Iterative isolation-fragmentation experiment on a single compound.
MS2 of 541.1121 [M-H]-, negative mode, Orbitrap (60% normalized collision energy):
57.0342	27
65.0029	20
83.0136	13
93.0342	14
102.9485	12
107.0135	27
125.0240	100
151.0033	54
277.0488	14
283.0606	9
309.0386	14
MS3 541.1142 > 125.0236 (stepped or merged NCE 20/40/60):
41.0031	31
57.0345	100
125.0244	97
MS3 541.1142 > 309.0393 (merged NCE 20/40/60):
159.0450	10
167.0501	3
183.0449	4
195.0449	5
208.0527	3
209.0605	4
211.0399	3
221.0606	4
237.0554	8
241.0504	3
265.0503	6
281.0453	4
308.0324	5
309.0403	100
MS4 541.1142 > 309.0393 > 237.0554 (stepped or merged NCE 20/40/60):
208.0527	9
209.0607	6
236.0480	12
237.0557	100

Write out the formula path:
C30H21O10- -(C24H16O7)-> C6H5O3-
C30H21O10- -(C13H12O4)-> C17H9O6- -(C2O3)-> C15H9O3-
Proposed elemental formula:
C30H22O10
Give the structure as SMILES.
O=C1c2c(O)cc(O)cc2OC(c2ccc(O)cc2)C1C1C(=O)c2c(O)cc(O)cc2OC1c1ccc(O)cc1
Identify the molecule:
Chamaejasmine
Which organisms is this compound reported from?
Stellera chamaejasme, Wikstroemia sikokiana, Diphysa robinioides, among others
